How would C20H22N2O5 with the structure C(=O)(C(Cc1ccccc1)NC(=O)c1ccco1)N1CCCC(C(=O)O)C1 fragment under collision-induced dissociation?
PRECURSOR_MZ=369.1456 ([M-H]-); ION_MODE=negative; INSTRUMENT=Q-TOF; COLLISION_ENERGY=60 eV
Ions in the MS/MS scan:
67.019 4
79.021 10
94.031 2
97.004 10
103.056 8
116.049 6
128.072 100
166.075 64
